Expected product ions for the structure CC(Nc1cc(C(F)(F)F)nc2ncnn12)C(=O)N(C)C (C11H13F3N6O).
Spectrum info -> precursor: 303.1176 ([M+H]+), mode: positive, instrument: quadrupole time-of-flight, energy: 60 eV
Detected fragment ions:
• 72.0812 → 33 C4H10N+
• 90.0156 → 48
• 95.0359 → 25
• 116.0312 → 20
• 142.0217 → 31
• 149.0333 → 22
• 162.0281 → 49
• 183.0485 → 60
• 184.0447 → 31
• 203.0545 → 100
• 204.0525 → 29
• 230.0653 → 48 C8H7F3N5+
Ion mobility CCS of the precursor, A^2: 167.2
